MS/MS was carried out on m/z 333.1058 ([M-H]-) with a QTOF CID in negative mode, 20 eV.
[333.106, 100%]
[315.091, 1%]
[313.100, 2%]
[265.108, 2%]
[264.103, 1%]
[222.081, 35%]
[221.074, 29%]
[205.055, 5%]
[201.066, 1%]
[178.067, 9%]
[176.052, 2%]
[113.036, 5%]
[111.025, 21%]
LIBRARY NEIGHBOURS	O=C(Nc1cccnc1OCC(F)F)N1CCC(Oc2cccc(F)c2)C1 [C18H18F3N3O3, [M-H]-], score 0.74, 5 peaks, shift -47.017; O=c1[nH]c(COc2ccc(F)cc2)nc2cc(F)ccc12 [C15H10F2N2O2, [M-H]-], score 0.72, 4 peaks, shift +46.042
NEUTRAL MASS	334.1129
FORMULA	C17H16F2N2O3
FRAGMENTS	222.081 C11H11FN2O2-, 221.074 C11H10FN2O2-, 205.055 C11H8FNO2-, 178.067 C10H9FNO-, 111.025 C6H4FO-
SMILES	CC(NC(=O)c1ccc(F)c(COc2ccc(F)cc2)c1)C(N)=O
